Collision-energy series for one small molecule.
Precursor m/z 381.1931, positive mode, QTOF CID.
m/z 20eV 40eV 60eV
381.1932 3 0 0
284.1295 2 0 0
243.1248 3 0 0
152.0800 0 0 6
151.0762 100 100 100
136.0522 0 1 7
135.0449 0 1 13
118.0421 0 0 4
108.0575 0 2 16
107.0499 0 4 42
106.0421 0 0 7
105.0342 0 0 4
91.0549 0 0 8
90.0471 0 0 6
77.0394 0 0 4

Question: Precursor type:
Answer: [M+H]+
Question: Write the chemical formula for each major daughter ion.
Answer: 151.0762 C9H11O2+; 135.0449 C8H7O2+; 108.0575 C5H6N3+; 107.0499 C7H7O+
Question: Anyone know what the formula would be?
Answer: C21H24N4O3
Question: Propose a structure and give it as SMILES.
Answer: COc1ccc(Cn2ncc(C)c2NC(=O)c2cccn2C2CC2)cc1OC
